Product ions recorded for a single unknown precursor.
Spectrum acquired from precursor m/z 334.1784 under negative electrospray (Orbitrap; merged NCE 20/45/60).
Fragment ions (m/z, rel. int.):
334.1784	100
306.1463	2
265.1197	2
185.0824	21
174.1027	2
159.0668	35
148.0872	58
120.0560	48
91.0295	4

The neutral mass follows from [M-H]- as 334.1784 + 1.0073 = 335.1857 Da.
The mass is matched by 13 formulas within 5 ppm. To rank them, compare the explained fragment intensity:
C18H21N7 -0.5 ppm, 100%
C15H22FN7O -3.9 ppm, 99%
C10H25N9O2S +1.4 ppm, 66%
C17H25N3O4 +3.5 ppm, 65%
C18H21N7 (-0.5 ppm, RDBE 12) gives the best fit to the product ions.
Sub-formulas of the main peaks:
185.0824 C10H9N4-, loss of C8H11N3
159.0668 C8H7N4-, loss of C10H13N3
148.0872 C8H10N3-, loss of C10H10N4
120.0560 C6H6N3-, loss of C12H14N4
91.0295 C5H3N2-, loss of C13H17N5
Substructure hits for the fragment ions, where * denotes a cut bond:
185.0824 *CCN(CC*)c1ncnc2cc[nH]c12
148.0872 *N(*)c1cc(C2CCC2)ncn1
120.0560 *c1ncnc2cc[nH]c12
Final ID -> c1nc(C2CCC2)cc(N2CCN(c3ncnc4cc[nH]c34)CC2)n1 | C18H21N7
